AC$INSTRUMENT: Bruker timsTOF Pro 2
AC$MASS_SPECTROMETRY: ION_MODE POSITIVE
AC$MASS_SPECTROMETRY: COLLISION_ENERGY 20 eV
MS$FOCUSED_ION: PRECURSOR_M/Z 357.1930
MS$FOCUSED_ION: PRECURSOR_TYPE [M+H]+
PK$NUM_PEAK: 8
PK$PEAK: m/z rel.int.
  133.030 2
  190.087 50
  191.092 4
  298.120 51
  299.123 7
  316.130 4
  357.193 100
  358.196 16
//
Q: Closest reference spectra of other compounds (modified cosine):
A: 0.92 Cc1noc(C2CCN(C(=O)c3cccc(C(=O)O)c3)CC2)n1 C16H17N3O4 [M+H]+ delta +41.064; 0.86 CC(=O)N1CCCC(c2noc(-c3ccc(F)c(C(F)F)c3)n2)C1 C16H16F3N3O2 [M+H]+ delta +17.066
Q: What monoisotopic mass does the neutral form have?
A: 356.1848
Q: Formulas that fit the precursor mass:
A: C19H24N4O3 (+2.5 ppm), C18H29ClN2O3 (-2.7 ppm), C17H21FN8 (-4.5 ppm), C14H33ClN4S2 (+6.2 ppm), C12H21FN10O2 (+6.8 ppm); 48 CHNOPSFCl formulas within 10 ppm
Q: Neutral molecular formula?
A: C19H24N4O3
Q: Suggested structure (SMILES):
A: CCN(C)C(=O)c1cccc(C(=O)N2CCC(c3nc(C)no3)CC2)c1
